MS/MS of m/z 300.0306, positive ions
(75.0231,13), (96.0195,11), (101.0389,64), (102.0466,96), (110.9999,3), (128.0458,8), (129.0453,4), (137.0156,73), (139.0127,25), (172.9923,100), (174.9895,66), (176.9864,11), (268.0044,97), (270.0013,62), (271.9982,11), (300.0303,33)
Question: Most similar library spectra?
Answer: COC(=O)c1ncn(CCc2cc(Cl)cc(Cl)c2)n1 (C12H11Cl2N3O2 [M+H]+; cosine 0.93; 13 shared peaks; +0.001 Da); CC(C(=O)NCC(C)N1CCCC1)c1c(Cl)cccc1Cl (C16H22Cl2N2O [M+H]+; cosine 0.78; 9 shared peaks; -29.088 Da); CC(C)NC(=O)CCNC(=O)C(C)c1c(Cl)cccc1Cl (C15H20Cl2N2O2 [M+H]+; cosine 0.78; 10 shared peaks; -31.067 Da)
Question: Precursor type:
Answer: [M+H]+
Question: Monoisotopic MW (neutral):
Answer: 299.0228
Question: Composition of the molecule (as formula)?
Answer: C12H11Cl2N3O2
Question: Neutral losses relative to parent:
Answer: CH4O (methanol) to 268.0044
Question: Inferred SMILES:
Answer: C(=O)(OC)c1ncn(CCc2cccc(Cl)c2Cl)n1
Question: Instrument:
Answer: Bruker timsTOF Pro 2
Question: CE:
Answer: stepped 20/40/60 eV
Question: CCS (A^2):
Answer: 161.4
